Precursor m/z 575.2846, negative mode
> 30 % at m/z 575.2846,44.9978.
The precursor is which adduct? [M+HCOO]-
Give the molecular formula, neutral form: C30H42O8
Key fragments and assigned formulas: 44.9978 CHO2-
SMILES: CC1OC(OC2C=C3CCC4C(CCC5(C)C(c6ccc(=O)oc6)CCC45O)C3(C)CC2)C(O)C(O)C1O
Compound: proscillaridin
Which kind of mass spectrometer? Orbitrap ID-X
CE: 15% (normalized)
